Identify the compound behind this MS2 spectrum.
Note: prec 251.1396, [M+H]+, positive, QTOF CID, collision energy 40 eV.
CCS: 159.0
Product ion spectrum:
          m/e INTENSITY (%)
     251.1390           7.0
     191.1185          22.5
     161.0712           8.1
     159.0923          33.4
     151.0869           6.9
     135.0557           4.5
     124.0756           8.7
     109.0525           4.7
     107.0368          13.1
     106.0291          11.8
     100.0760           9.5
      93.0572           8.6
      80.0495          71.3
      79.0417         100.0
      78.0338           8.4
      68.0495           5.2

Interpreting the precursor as [M+H]+ gives M = 251.1396 - 1.0073, i.e. 250.1323 Da.
For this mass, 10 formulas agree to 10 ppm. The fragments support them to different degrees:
C13H18N2O3 +2.3 ppm, 100%
C11H20F2N2S +3.2 ppm, 58%
C7H19N6O2P +6.4 ppm, 88%
C11H15FN6 -7.6 ppm, 72%
Top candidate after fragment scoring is C13H18N2O3 at +2.3 ppm with RDBE 6.
Product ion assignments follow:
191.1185 C11H15N2O+, loss of C2H4O2
159.0923 C10H11N2+, loss of C3H8O3
107.0368 C6H5NO+, loss of C7H14NO2
80.0495 C5H6N+, loss of C8H13NO3
79.0417 C5H5N+, loss of C8H14NO3
Each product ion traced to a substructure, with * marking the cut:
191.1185 *CC1CC(*)CN1C(=O)c1ccncc1
107.0368 *C(=O)c1ccncc1
80.0495 *c1ccncc1
79.0417 *c1ccncc1
Compound: COCC1CC(OC)CN1C(=O)c1ccncc1; Formula: C13H18N2O3
